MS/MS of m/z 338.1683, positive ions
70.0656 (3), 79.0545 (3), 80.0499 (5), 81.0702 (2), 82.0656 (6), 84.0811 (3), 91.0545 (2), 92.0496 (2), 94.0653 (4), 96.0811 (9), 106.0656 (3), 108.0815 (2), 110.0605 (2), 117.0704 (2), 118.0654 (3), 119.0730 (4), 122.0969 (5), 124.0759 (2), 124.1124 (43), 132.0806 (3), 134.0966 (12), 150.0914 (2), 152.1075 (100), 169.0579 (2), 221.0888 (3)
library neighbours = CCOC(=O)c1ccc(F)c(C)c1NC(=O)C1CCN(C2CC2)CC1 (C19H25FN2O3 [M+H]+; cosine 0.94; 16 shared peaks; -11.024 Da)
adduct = [M+H]+
formula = C17H21F2N3O2
diagnostic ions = 84.0811 = tetrahydropyridinium (piperidine type)
smiles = CC(=O)Nc1cc(F)c(F)cc1NC(=O)C1CCN(C2CC2)CC1
instrument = Bruker timsTOF Pro 2
collision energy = 40 eV
ccs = 179.9
